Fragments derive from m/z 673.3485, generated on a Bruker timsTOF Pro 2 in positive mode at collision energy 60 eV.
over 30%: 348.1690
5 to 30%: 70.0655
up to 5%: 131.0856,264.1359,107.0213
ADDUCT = [2M+Na]+
NEUTRAL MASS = 325.1790
FORMULA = C19H23N3O2
PRECURSOR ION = C38H46N6NaO4+
RDBE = 10
GROUPS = amide, benzene ring, pyrrolidine
SMILES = Cc1nc(C2CCCN2C(=O)CC2CCCc3ccccc32)no1
